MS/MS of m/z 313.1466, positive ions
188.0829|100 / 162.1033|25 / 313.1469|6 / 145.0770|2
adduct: [M+H]+
candidate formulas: C17H17FN4O (+2.2 ppm), C13H26Cl2N2O2 (+7.0 ppm), C12H26ClN2O3P (+7.6 ppm); 35 CHNOPSFCl formulas within 10 ppm
formula: C17H17FN4O
fragments: 188.0829 C10H10N3O+
smiles: O=C(NCCc1cn2ccccc2n1)NCc1ccc(F)cc1
name: 1-[(4-fluorophenyl)methyl]-3-(2-{imidazo[1,2-a]pyridin-2-yl}ethyl)urea
instrument: Bruker timsTOF Pro 2
collision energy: 20 eV
ccs: 173.1
